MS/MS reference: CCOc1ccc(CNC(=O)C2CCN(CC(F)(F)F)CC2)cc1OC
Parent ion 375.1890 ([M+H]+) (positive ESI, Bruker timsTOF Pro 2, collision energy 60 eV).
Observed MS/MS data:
94.0416;20 C6H6O+ / 122.0365;38 C7H6O2+ / 137.0602;100 C8H9O2+ / 166.0840;2 C7H11F3N+
CCS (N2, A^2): 190.9
